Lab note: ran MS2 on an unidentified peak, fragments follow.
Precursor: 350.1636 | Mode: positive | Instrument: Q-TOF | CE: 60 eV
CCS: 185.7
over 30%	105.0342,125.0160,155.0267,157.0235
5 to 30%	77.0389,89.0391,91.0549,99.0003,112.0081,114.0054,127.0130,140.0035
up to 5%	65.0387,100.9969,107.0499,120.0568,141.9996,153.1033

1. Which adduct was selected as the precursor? [M+H]+
2. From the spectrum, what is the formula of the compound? C18H24ClN3O2
3. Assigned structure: CCc1nnc(C2CCCN(Cc3ccc(Cl)c(OC)c3)C2C)o1
4. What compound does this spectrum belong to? (2S,3S)-1-[(4-chloro-3-methoxyphenyl)methyl]-3-(5-ethyl-1,3,4-oxadiazol-2-yl)-2-methylpiperidine
